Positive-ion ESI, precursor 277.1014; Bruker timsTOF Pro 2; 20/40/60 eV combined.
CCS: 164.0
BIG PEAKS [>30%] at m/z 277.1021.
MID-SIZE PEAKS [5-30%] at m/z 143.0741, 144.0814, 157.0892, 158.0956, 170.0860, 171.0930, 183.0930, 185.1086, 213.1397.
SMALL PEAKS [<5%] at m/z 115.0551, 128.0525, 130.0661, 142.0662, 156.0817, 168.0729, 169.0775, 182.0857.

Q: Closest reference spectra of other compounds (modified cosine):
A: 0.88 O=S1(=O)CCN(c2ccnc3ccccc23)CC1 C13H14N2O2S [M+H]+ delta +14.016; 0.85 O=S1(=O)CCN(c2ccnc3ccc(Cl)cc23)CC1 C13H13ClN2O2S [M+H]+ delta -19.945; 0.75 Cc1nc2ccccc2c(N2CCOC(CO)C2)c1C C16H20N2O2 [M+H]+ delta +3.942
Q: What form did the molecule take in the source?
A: [M+H]+
Q: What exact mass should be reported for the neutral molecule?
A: 276.0932
Q: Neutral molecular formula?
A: C14H16N2O2S
Q: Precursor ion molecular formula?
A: C14H17N2O2S+
Q: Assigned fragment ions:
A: 213.1397 C14H17N2+; 185.1086 C12H13N2+; 183.0930 C12H11N2+; 171.0930 C11H11N2+; 143.0741 C10H9N+
Q: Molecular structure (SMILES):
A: Cc1cc(N2CCS(=O)(=O)CC2)c2ccccc2n1
